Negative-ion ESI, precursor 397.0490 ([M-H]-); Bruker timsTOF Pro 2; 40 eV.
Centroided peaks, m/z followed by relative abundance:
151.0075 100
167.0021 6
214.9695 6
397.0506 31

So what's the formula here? C14H14F4N2O5S
What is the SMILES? CC1CN(S(=O)(=O)c2cc3oc(=O)[nH]c3cc2F)CC(CC(F)(F)F)O1
